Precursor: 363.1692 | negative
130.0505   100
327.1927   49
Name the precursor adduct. [M+Cl]-
Which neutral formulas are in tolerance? C16H28N2O5 (-0.1 ppm), C9H28N8O3S (-2.2 ppm), C17H29FN2OS (+4.1 ppm), C19H27F3O (-4.9 ppm); 14 CHNOPSFCl formulas within 5 ppm
What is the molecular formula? C16H28N2O5
Functional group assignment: carboxylic acid; urea; morpholine
Propose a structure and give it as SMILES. CCCCOC1CC(NC(=O)N2CCOC(C(=O)O)C2)C1(C)C
Instrument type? Orbitrap ID-X
Collision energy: 20% (normalized)
